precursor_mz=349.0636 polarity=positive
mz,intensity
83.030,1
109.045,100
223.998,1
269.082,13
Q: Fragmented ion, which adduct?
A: [M+H]+
Q: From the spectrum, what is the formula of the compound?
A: C14H12F4N2O2S
Q: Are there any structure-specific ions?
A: 109.045 = fluorobenzyl
Q: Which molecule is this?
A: 4-{[(2-fluorophenyl)methyl]amino}-2-(trifluoromethyl)benzene-1-sulfonamide
Q: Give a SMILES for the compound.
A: NS(=O)(=O)c1ccc(NCc2ccccc2F)cc1C(F)(F)F
Q: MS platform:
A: Bruker timsTOF Pro 2
Q: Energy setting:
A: 20 eV
Q: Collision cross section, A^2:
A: 167.4
